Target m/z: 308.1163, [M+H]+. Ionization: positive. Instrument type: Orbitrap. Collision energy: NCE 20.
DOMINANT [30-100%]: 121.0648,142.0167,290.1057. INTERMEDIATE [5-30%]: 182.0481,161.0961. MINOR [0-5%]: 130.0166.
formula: C15H18ClN3O2
precursor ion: C15H19ClN3O2+
fragments: 290.1057 C15H17ClN3O+, 182.0481 C8H9ClN3+, 161.0961 C11H13O+, 142.0167 C5H5ClN3+, 121.0648 C8H9O+
diagnostic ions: 121.0648 = methoxybenzyl
smiles: N(CC(C)(O)Cc1ccc(OC)cc1)c1ncc(Cl)cn1
